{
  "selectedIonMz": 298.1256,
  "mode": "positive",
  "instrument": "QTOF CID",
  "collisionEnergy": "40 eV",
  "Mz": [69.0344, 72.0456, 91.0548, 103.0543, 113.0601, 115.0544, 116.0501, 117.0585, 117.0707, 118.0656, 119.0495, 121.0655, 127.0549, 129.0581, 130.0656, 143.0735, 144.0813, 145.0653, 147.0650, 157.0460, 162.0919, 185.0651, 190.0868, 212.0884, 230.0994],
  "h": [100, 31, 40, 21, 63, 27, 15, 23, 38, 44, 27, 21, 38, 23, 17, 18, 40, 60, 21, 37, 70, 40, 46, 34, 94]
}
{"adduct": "[M+H]+", "formula": "C15H17F2NO3", "groups": "amide; benzene ring; morpholine", "smiles": "O=C(C1CC1)N1CCOC(c2cccc(OC(F)F)c2)C1"}
